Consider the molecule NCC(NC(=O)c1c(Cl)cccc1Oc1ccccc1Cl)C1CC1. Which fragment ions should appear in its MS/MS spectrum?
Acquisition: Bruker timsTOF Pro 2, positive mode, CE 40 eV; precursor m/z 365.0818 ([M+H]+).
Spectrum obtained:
n;m/z;Int.;assignment
1;84.0815;4;C5H10N+
2;173.0159;6;C11H6Cl+
3;201.0108;2;C12H6ClO+
4;229.0071;8;C13H6ClO2+
5;230.0124;4;
6;263.9982;12;C13H8Cl2NO+
7;264.9822;100;C13H7Cl2O2+
8;348.0564;2;C18H16Cl2NO2+
